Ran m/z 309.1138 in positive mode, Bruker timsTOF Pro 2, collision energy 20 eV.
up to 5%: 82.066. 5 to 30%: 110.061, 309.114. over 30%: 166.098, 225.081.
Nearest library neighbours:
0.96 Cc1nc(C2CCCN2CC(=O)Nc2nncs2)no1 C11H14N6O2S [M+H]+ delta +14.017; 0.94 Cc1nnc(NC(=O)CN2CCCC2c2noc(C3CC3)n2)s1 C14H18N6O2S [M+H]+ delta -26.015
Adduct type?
[M+H]+
Mass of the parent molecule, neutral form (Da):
308.1055
Formula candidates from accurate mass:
C13H18F2O6 (-2.0 ppm), C12H16N6O2S (+3.2 ppm), C9H15ClF2N8 (-3.6 ppm), C14H17ClN4O2 (+8.2 ppm); 49 CHNOPSFCl formulas within 10 ppm
What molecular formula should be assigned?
C12H16N6O2S
What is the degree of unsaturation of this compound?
8
Assigned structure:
n1nc(NC(=O)CN2CCCC2c2noc(C)n2)sc1C
